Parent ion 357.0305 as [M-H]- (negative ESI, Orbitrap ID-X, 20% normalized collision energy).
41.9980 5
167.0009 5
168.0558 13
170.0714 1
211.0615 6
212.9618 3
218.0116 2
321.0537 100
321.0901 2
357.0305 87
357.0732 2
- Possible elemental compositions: C10H13F2N2O8P (+0.1 ppm), C14H8FN6O3P (-0.5 ppm), C9H17F3O7S2 (+2.8 ppm), C17H12Cl2N4O (-2.9 ppm), C20H13ClF2S (-4.7 ppm); 83 CHNOPSFCl formulas within 5 ppm
- Composition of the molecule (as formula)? C17H12Cl2N4O
- Write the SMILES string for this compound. O=C(NN=Cc1cn[nH]c1-c1ccccc1)c1ccc(Cl)cc1Cl
- Best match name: 2,4-dichloro-N'-[(3-phenyl-1H-pyrazol-4-yl)methylene]benzohydrazide
